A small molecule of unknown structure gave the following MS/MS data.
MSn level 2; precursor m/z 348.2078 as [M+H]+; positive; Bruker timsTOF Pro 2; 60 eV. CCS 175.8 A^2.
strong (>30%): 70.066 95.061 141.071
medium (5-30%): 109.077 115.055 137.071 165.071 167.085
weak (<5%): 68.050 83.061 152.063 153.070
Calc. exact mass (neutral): 347.1998. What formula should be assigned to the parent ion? C22H26N3O+. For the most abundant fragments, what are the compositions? 167.085 C13H11+; 165.071 C13H9+; 141.071 C11H9+; 137.071 C7H9N2O+; 109.077 C6H9N2+; 95.061 C5H7N2+; 70.066 C4H8N+; 68.050 C4H6N+. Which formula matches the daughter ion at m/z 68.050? C4H6N+. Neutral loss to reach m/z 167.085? C9H15N3O. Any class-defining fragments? 70.066 = pyrrolinium (proline/pyrrolidine immonium). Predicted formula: C22H25N3O. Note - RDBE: 12. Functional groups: amide; benzene ring; pyrrolidine; pyrazole. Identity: 3-(1-methyl-1H-pyrazol-4-yl)-1-{2-[(naphthalen-2-yl)methyl]pyrrolidin-1-yl}propan-1-one. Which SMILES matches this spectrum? c1c(CCC(=O)N2CCCC2Cc2ccc3ccccc3c2)cnn1C.
